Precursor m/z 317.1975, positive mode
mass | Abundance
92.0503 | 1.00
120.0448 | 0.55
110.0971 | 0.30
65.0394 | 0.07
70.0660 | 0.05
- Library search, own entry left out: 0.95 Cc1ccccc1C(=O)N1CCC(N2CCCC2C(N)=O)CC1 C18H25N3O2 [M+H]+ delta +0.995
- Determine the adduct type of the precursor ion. [M+H]+
- Formulas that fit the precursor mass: C9H26ClFN8O (0.0 ppm), C17H24N4O2 (+0.9 ppm), C13H20N10 (+9.4 ppm); 19 CHNOPSFCl formulas within 10 ppm
- Which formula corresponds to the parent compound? C17H24N4O2
- Label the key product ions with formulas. 120.0448 C7H6NO+; 110.0971 C7H12N+; 92.0503 C6H6N+
- Identify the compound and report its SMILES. Cc1ccncc1C(=O)N1CCC(N2CCCC2C(N)=O)CC1
- Instrument: Bruker timsTOF Pro 2
- Which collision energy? 60 eV
- CCS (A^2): 181.9
